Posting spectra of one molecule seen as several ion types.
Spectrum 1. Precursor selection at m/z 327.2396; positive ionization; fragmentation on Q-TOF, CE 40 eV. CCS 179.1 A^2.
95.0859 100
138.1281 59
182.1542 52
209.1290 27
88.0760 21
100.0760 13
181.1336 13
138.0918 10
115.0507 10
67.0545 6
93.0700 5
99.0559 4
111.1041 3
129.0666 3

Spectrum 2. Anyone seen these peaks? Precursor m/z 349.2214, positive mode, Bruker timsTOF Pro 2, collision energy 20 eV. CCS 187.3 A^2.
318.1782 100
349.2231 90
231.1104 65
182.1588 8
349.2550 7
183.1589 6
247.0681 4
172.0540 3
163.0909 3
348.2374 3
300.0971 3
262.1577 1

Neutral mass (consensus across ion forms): 326.2323 from 327.2396 as [M+H]+; 326.2322 from 349.2214 as [M+Na]+
Which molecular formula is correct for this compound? C16H30N4O3
Q: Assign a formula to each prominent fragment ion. from the [M+H]+ precursor, 209.1290 C11H17N2O2+, 182.1542 C11H20NO+, 138.1281 C9H16N+, 95.0859 C7H11+, 88.0760 C4H10NO+
Top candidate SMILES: N(CC1(N2CCOCC2)CCCCC1)C(C)C(=O)NC(=O)NC
